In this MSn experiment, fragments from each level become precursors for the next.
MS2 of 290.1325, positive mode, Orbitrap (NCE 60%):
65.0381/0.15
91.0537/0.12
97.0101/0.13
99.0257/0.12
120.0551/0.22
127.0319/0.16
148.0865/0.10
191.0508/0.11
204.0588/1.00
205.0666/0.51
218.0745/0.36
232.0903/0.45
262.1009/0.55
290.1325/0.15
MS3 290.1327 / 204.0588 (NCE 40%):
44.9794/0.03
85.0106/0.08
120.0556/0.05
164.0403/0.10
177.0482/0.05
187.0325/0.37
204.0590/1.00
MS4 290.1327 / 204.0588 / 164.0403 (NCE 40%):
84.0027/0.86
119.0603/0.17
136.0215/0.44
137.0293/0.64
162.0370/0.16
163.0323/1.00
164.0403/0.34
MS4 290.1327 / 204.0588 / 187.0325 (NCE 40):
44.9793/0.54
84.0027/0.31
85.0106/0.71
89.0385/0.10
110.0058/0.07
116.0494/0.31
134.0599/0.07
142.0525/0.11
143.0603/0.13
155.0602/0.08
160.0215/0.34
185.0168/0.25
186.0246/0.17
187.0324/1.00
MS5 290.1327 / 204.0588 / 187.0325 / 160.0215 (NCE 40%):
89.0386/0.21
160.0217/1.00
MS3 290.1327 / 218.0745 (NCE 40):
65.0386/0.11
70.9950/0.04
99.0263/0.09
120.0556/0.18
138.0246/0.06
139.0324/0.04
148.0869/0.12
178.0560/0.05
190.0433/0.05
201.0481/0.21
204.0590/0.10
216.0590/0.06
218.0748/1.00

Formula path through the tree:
C15H20N3OS+, minus C5H10O gives C10H10N3S+, minus C2H2N gives C8H8N2S+
C15H20N3OS+, minus C5H10O gives C10H10N3S+, minus H3N gives C10H7N2S+, minus CHN gives C9H6NS+
C15H20N3OS+, minus C4H8O gives C11H12N3S+
Adduct	[M+H]+
Formula	C15H19N3OS
Smiles	CCNc1cc(-c2nc(C3CCOCC3)cs2)ccn1
